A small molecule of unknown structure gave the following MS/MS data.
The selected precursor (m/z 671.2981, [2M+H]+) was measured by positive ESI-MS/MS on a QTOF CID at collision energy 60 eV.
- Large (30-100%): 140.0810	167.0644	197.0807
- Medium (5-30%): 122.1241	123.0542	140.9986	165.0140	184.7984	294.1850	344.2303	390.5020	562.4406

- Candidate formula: C17H19F2N3O2
- Proposed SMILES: Cc1cc(CC(=O)NC2(c3ccc(F)cc3F)CCOCC2)n[nH]1
- Library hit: N-[4-(2,4-difluorophenyl)oxan-4-yl]-2-(5-methyl-1H-pyrazol-3-yl)acetamide
